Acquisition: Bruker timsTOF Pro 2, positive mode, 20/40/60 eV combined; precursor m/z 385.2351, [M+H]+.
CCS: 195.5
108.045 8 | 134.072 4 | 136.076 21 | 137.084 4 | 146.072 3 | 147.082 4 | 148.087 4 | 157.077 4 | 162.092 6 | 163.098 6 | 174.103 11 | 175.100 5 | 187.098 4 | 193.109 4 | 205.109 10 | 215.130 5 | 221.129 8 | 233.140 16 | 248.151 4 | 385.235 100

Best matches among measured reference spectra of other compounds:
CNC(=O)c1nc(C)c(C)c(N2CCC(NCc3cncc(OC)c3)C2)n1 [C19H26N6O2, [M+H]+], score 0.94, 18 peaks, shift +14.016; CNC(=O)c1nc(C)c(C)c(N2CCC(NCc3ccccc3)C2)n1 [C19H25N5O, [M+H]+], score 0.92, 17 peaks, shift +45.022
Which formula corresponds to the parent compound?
C20H28N6O2
Elemental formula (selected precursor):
C20H29N6O2+
Product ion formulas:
233.140 C12H17N4O+; 215.130 C12H15N4+; 205.109 C10H13N4O+; 174.103 C10H12N3+; 163.098 C8H11N4+; 162.092 C10H12NO+; 136.076 C8H10NO+; 108.045 C6H6NO+
Title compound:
4-[(3R)-3-{[(5-ethoxypyridin-3-yl)methyl]amino}pyrrolidin-1-yl]-N,5,6-trimethylpyrimidine-2-carboxamide
Tentative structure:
c1(N2CCC(NCc3cncc(OCC)c3)C2)nc(C(=O)NC)nc(C)c1C
